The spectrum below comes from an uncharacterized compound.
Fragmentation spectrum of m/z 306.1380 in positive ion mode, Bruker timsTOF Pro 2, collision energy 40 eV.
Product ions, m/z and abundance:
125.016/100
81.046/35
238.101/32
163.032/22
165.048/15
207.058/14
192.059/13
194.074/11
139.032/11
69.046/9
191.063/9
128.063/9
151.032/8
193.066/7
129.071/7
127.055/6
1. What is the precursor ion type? [M+H]+
2. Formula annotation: C16H20ClN3O
3. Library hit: {[4-(2-chlorophenyl)oxan-4-yl]methyl}[(1H-imidazol-2-yl)methyl]amine
4. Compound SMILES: Clc1ccccc1C1(CNCc2ncc[nH]2)CCOCC1
